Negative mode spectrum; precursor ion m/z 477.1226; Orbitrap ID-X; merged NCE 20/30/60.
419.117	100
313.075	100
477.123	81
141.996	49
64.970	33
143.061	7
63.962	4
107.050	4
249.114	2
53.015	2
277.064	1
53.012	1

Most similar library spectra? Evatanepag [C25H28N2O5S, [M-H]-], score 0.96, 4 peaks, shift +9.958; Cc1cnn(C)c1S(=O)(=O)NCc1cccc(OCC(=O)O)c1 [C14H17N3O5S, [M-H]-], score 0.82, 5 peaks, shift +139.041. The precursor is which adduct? [M-H]-. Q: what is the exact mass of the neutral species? 478.1311. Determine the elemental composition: C24H22N4O5S. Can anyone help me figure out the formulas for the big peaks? 419.117 C22H19N4O3S-; 313.075 C15H13N4O2S-; 141.996 C5H4NO2S-; 64.970 HO2S-; 63.962 O2S-. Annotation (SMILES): O=C(O)COc1cccc(CN(Cc2ccc(-n3cccn3)cc2)S(=O)(=O)c2cccnc2)c1. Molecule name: Taprenepag.
